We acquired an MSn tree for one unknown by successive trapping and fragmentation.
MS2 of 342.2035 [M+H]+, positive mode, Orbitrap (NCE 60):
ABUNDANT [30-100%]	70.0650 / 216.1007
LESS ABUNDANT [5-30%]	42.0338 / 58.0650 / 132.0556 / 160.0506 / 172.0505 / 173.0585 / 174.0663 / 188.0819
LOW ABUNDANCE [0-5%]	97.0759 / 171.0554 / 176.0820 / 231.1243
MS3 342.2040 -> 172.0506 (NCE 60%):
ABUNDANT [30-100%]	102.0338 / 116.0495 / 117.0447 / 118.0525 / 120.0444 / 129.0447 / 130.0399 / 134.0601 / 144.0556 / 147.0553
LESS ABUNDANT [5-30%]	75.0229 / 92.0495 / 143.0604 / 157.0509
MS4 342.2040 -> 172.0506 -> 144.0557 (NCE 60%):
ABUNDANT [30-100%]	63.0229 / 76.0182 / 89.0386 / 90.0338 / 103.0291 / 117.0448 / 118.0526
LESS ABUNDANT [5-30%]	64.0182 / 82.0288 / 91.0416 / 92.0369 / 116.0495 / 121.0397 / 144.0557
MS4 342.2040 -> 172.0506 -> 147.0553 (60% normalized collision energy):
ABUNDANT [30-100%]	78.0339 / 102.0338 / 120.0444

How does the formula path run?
C17H24N7O+ -(C8H18N4)-> C9H6N3O+ -(CO)-> C8H6N3+
1. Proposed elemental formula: C17H23N7O
2. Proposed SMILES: CC(C)c1n[nH]c(CN2CCN(c3cccc4[nH]c(=O)[nH]c34)CC2)n1
